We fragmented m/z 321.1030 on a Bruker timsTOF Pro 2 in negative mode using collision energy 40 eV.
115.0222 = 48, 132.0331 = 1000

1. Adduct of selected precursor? [M-H]-
2. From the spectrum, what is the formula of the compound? C14H18N4O3S
3. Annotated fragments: 115.0222 C5H7OS-
4. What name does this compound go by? ethyl 4-{[1-(4-hydroxyphenyl)-1H-1,2,3,4-tetrazol-5-yl]sulfanyl}pentanoate
5. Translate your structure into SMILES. CCOC(=O)CCC(C)Sc1nnnn1-c1ccc(O)cc1
